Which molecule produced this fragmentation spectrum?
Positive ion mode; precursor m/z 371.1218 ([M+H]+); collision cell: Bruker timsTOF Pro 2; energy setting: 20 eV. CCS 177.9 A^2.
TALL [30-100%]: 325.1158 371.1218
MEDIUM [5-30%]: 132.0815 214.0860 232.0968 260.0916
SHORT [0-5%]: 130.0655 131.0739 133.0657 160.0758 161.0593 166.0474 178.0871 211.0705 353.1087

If [M+H]+ is correct, the neutral compound is 371.1218 - 1.0073 = 370.1145 Da.
formula_candidates=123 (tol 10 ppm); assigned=C17H17F3N2O4; error=+1.3 ppm; rdbe=9
Main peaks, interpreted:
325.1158 C16H16F3N2O2+, loss of formic acid (or H2O + CO) (CH2O2)
260.0916 C14H14NO4+, loss of C3H4F3N
232.0968 C13H14NO3+, loss of C4H4F3NO
214.0860 C13H12NO2+, loss of C4H6F3NO2
211.0705 C9H11N2O4+, loss of C8H7F3
Substructure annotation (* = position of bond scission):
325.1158 *C1CN(C(=O)C2CC(=O)N(CC(F)(F)F)C2)Cc2ccccc21
260.0916 *C(=O)CC(*)C(=O)N1Cc2ccccc2C(C(=O)O)C1
Output: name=2-[5-oxo-1-(2,2,2-trifluoroethyl)pyrrolidine-3-carbonyl]-1,2,3,4-tetrahydroisoquinoline-4-carboxylic acid; formula=C17H17F3N2O4; smiles=C1C(C(=O)O)c2ccccc2CN1C(=O)C1CC(=O)N(CC(F)(F)F)C1
